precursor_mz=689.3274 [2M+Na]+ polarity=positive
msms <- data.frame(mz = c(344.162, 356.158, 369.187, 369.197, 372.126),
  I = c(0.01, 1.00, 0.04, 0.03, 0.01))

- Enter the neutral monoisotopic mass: 333.1689
- Which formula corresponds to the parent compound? C17H23N3O4
- Annotated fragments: 356.158 C17H23N3NaO4+
- Instrument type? Bruker timsTOF Pro 2
- Collision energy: 40 eV
- CCS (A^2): 259.9
